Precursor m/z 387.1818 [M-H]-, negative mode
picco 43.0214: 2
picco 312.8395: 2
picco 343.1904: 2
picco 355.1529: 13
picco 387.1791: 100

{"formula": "C22H28O6", "precursor_ion": "C22H27O6-", "name": "Mycophenolic acid IV", "smiles": "COc1c(C)c2c(c(O)c1CC=C(C)CCC=C(C)CCC(=O)O)C(=O)OC2", "instrument": "Orbitrap ID-X", "collision_energy": "20% (normalized)"}
